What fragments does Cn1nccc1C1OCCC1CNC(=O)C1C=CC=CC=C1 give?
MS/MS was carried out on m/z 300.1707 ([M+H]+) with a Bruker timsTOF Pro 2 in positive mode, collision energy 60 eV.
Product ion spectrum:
65.0381	37
77.0388	75
83.0488	48
91.0543	999
94.0651	118
95.0603	110
103.0556	45
106.0652	104
107.0602	105
119.0610	87
121.0761	128
122.0840	127
131.0581	35
132.0688	34
133.0765	57
135.0920	50
CCS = 169.4
